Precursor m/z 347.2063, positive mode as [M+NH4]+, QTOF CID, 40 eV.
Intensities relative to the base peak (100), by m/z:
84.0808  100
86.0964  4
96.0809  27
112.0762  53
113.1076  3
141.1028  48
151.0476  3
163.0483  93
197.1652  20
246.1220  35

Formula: C18H23N3O3
Smiles: O=C(CN1CCOCC1)N1c2ccccc2NC(=O)C12CCCC2
